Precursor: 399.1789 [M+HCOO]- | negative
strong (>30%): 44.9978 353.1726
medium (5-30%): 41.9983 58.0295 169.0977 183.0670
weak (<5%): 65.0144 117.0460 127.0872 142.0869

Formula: C18H22N6O2
Diagnostic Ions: 41.9983 = cyanate
Groups: amide; benzene ring
Smiles: c1ccc(-n2cnnc2Cc2noc(C(CC(C)C)NC(C)=O)n2)cc1
Instrument: Orbitrap ID-X
Collision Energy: stepped or merged NCE 15/20/60
